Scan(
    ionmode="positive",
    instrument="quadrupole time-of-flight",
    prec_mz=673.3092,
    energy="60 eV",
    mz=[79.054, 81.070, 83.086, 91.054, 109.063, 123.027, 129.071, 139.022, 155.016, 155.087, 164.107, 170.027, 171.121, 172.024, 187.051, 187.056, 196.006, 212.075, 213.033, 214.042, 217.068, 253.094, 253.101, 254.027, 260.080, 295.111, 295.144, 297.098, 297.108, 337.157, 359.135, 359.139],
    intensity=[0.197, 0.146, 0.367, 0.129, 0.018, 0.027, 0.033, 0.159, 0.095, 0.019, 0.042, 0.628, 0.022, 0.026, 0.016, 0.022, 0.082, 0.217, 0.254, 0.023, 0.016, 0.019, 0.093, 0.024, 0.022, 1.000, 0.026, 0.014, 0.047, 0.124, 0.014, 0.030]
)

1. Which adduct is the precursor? [2M+H]+
2. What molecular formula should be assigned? C17H24N2O3S
3. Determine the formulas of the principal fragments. 295.111 C14H19N2O3S+; 170.027 C7H8NO2S+; 83.086 C6H11+
4. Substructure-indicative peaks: 91.054 = benzyl/tropylium
5. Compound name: 2-(cyclopent-2-en-1-yl)-N-({3-[(propan-2-yl)sulfamoyl]phenyl}methyl)acetamide
6. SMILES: CC(C)NS(=O)(=O)c1cccc(CNC(=O)CC2C=CCC2)c1
